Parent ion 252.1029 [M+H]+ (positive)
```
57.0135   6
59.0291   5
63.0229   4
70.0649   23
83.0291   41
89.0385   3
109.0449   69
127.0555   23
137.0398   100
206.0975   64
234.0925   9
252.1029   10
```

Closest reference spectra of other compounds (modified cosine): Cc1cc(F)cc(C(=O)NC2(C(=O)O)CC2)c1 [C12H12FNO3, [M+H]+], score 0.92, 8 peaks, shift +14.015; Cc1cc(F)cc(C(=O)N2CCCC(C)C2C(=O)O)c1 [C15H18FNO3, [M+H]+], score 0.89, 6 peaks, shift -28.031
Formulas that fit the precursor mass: C11H16F3NS (+0.3 ppm), C13H14FNO3 (-0.6 ppm), C7H15FN5O2P (+3.5 ppm), C8H14F5NO2 (+4.6 ppm); 9 CHNOPSFCl formulas within 5 ppm
What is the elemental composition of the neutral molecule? C13H14FNO3
Fragment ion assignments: 206.0975 C12H13FNO+; 137.0398 C8H6FO+; 109.0449 C7H6F+
Key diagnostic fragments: 109.0449 = fluorobenzyl
What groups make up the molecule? carboxylic acid; amide; benzene ring; aryl fluoride
Assigned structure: Cc1cc(F)cc(C(=O)NC2(C(=O)O)CCC2)c1
Which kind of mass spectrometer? Orbitrap ID-X, MSn scans merged into one pseudo-MS2
Collision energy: stepped or merged NCE 15/20/40/60
